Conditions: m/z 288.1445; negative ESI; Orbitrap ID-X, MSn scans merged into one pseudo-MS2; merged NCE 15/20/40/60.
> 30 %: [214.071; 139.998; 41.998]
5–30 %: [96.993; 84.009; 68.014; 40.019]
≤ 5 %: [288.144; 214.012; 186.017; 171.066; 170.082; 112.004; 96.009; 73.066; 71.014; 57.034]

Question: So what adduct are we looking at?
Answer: [M-H]-
Question: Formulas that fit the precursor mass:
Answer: C12H18F3N5 (+1.2 ppm), C14H24FNO2S (+2.1 ppm), C13H23NO6 (-2.6 ppm), C9H19F4N5O (-2.8 ppm), C9H20ClN9 (-4.3 ppm)
Question: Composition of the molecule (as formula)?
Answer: C13H23NO6
Question: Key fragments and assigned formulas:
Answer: 214.071 C9H12NO5-; 139.998 C5H2NO4-; 96.993 C4HO3-; 96.009 C4H2NO2-; 84.009 C3H2NO2-; 68.014 C3H2NO-; 41.998 CNO-; 40.019 C2H2N-
Question: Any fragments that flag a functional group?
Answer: 41.998 = cyanate
Question: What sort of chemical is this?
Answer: Organic acids and derivatives > Carboxylic acids and derivatives
Question: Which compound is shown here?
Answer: Boc-d-asp-otbu
Question: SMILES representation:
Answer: CC(C)(C)OC(=O)NC(CC(=O)O)C(=O)OC(C)(C)C
